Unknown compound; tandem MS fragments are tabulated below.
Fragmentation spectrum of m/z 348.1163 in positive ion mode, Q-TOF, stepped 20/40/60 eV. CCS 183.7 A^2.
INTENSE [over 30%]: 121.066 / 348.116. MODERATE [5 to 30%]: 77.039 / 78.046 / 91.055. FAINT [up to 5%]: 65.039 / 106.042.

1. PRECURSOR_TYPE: [M+H]+
2. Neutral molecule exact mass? 347.1081
3. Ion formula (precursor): C17H16F2N3O3+
4. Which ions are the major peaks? 77.039 C6H5+
5. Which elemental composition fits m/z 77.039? C6H5+
6. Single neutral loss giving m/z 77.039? C11H11F2N3O3
7. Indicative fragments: 77.039 = phenyl
8. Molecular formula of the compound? C17H15F2N3O3
9. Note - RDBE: 11
10. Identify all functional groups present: methoxy, aniline nitrogen, benzene ring
11. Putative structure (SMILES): COc1cccc(CNc2nnc(-c3cccc(OC(F)F)c3)o2)c1
